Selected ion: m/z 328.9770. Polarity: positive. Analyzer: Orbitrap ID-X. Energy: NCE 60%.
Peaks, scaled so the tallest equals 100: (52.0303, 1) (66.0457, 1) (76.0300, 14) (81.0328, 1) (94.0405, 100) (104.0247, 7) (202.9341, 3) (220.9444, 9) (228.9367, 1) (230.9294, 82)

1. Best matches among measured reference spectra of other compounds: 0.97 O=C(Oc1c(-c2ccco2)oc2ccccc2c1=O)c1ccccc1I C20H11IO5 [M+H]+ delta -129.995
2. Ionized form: [M+H]+
3. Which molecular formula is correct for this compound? C11H9IN2O2
4. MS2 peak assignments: 230.9294 C7H4IO+, 104.0247 C7H4O+, 76.0300 C6H4+
5. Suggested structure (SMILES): Cc1cc(NC(=O)c2ccccc2I)no1
6. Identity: 2-iodo-N-(5-methyl-1,2-oxazol-3-yl)benzamide
